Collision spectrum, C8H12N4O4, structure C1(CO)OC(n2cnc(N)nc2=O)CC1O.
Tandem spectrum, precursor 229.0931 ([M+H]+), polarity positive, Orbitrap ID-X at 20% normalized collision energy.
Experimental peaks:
(81.0331, 11%) "C5H5O+", (86.0345, 4%), (113.0454, 100%) "C3H5N4O+", (126.0545, 2%), (229.0927, 5%) "C8H13N4O4+"
